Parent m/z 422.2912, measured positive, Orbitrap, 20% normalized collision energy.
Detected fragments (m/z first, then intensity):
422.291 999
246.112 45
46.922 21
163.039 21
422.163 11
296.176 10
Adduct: [M+H]+
Neutral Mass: 421.2842
Formula: C25H35N5O
Precursor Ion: C25H36N5O+
Rdbe: 11
Smiles: c1cccc2c(C)nnc(N3CCC(OCC#CCN4CCN(C(C)C)CC4)CC3)c12
